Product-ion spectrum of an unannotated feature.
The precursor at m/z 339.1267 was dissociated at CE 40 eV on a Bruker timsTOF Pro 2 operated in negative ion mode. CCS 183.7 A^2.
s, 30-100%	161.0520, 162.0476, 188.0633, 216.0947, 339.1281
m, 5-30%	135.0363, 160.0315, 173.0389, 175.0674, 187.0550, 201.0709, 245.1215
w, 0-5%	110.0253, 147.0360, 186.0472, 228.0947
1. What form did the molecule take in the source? [M-H]-
2. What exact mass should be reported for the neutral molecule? 340.1336
3. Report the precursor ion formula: C18H16FN4O2-
4. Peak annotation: 245.1215 C13H14FN4-, 216.0947 C12H11FN3-, 188.0633 C10H7FN3-, 162.0476 C8H5FN3-, 161.0520 C9H6FN2-
5. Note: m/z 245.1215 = C13H14FN4-
6. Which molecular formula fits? C18H17FN4O2
7. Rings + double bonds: 12
8. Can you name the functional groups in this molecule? amide; benzene ring; piperidine; furan; pyrimidine; aryl fluoride
9. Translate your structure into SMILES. O=C(c1ccco1)N1CCC(Nc2ncnc3ccc(F)cc23)CC1
